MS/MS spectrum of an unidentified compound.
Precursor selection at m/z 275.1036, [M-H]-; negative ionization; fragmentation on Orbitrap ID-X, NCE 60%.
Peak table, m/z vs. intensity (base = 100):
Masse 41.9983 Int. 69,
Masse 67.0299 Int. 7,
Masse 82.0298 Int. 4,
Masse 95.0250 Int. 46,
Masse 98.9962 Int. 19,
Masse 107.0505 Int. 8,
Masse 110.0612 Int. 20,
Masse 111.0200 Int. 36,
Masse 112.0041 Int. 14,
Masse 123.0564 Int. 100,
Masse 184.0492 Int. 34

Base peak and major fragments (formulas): 184.0492 C7H8N2O4-, 123.0564 C6H7N2O-, 111.0200 C4H3N2O2-, 95.0250 C4H3N2O-, 41.9983 CNO-
Interpret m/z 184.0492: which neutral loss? C7H7
Anything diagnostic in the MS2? 41.9983 = cyanate
Formula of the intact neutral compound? C14H16N2O4
What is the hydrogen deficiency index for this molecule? 8
Suggested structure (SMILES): O=C(O)C1CCC2CN1C(=O)N2OCc1ccccc1
